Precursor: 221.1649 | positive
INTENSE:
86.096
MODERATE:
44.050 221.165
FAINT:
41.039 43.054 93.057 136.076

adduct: [M+H]+
candidate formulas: C13H20N2O (+0.3 ppm), C10H21FN2O2 (-4.9 ppm)
formula: C13H20N2O
fragments: 86.096 C5H12N+, 44.050 C2H6N+, 43.054 C3H7+, 41.039 C3H5+
class: Organic acids and derivatives > Carboxylic acids and derivatives > Amino acids, peptides, and analogues
groups: amide; secondary amine; benzene ring
name: prilocaine
smiles: CCCNC(C)C(=O)Nc1ccccc1C
instrument: Orbitrap ID-X, MSn scans merged into one pseudo-MS2
collision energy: stepped or merged NCE 15/20/40/60
